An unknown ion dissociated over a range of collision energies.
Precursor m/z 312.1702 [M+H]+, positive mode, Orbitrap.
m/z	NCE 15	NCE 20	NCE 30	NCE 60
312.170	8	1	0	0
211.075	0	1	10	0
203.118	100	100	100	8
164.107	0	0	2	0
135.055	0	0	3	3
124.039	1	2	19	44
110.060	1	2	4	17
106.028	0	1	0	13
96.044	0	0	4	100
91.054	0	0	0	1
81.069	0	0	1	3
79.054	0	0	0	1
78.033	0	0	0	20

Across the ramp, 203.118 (C12H15N2O+) is the base peak at the low end and 96.044 (C5H6NO+) at the high end.
Which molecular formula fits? C18H21N3O2. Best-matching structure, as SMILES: Cc1cc(OCC2CCN(C(=O)c3ccccn3)CC2)ccn1.
